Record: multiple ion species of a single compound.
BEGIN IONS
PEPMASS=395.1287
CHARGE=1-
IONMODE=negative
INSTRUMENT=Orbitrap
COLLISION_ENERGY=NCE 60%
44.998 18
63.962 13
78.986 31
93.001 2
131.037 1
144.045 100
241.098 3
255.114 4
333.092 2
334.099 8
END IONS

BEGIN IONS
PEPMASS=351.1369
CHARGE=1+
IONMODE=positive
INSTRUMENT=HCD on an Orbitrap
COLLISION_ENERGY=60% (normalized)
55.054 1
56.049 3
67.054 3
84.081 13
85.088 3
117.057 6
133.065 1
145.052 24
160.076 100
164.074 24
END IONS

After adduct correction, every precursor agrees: 350.1305 from 395.1287 as [M+HCOO]-, 350.1296 from 351.1369 as [M+H]+.
What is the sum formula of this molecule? C17H22N2O4S
Annotated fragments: from the [M+H]+ precursor, 164.074 C6H14NO2S+; 160.076 C10H10NO+; 145.052 C9H7NO+; 117.057 C8H7N+; 84.081 C5H10N+
Predicted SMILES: COc1ccc2[nH]cc(CC(=O)N3CCC(CS(C)(=O)=O)C3)c2c1
